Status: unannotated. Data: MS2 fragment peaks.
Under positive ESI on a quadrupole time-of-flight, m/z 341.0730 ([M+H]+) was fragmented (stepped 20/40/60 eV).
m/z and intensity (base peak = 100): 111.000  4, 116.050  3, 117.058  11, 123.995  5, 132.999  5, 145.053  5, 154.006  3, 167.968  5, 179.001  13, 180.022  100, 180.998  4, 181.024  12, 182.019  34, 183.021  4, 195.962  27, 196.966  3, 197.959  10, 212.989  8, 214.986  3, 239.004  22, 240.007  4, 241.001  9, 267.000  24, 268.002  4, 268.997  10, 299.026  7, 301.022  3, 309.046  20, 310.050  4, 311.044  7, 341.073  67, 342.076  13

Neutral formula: C15H17ClN2O3S
What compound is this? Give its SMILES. CCCn1c(SC(C)C(=O)OC)nc2cc(Cl)ccc2c1=O
